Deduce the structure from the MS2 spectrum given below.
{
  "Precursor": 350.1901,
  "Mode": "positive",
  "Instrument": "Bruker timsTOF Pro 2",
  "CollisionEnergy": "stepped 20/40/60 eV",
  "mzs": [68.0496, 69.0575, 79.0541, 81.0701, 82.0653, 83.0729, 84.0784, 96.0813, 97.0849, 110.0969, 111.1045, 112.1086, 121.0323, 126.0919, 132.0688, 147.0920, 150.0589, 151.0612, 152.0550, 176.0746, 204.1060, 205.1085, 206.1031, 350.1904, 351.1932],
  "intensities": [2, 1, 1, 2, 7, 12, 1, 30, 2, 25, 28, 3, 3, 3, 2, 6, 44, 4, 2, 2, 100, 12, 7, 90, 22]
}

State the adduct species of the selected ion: [M+H]+. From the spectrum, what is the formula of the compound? C18H27N3O2S. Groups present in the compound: sulfone; tertiary amine; benzene ring; piperidine; imidazole. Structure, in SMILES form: CCc1nc2ccccc2n1C1CCN(CCS(=O)(=O)CC)CC1. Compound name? 1-{1-[2-(ethanesulfonyl)ethyl]piperidin-4-yl}-2-ethyl-1H-1,3-benzodiazole.
